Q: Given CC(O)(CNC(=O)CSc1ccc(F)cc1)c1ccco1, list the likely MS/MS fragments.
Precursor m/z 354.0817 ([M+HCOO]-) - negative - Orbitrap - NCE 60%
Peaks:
127.0016 | 100 "C6H4FS-"
44.9977 | 73
41.9980 | 10 "CNO-"
141.0172 | 6
95.0297 | 5 "C6H4F-"
98.0241 | 3 "C4H4NO2-"
70.0293 | 3 "C3H4NO-"
